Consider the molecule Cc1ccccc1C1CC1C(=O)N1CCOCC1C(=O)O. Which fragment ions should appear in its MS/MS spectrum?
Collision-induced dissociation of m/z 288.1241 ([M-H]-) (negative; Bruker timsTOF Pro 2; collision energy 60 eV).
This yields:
115.056 Th / 1.00 C9H7-, 129.072 Th / 0.32 C10H9-, 131.087 Th / 0.08 C10H11-, 175.076 Th / 0.08, 157.066 Th / 0.06 C11H9O-, 77.040 Th / 0.05 C6H5-
Collision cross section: 180.9
